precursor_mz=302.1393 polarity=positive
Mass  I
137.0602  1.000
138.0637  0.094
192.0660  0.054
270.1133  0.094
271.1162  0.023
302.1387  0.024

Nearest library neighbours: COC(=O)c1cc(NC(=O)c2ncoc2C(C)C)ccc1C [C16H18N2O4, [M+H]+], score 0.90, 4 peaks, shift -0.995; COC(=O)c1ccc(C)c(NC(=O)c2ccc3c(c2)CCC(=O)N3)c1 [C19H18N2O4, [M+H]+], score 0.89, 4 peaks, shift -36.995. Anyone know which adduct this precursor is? [M+H]+. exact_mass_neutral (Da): 301.1314. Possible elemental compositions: C10H16F5N5 (-1.9 ppm), C17H19NO4 (+2.0 ppm), C18H15N5 (-2.4 ppm), C15H21F2NOS (+2.8 ppm), C11H21F2NO6 (-5.5 ppm); 32 CHNOPSFCl formulas within 10 ppm. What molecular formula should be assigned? C17H19NO4. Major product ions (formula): 270.1133 C16H16NO3+; 192.0660 C10H10NO3+; 137.0602 C8H9O2+. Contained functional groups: ester; amide; methoxy; benzene ring; furan. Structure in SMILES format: CCc1oc(C(=O)N(C)c2ccccc2C(=O)OC)cc1C. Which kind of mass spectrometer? Bruker timsTOF Pro 2. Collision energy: 20 eV. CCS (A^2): 167.3.
